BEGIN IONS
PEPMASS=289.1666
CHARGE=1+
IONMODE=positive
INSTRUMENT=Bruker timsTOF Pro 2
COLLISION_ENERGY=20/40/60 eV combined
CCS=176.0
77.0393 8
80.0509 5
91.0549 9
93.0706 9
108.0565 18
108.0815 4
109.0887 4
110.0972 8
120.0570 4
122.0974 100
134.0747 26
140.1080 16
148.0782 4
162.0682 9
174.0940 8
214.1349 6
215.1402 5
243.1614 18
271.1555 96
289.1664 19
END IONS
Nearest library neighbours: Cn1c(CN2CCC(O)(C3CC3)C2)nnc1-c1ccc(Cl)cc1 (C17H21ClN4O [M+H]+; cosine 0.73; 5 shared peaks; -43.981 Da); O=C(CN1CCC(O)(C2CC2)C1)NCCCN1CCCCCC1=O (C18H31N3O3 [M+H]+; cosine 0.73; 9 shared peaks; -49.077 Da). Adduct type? [M+H]+. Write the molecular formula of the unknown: C15H20N4O2. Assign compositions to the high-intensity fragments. 271.1555 C15H19N4O+, 243.1614 C14H19N4+, 140.1080 C8H14NO+, 122.0974 C8H12N+, 108.0565 C5H6N3+. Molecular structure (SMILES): Cn1cc(-c2cc(CN3CCC(O)(C4CC4)C3)on2)cn1.
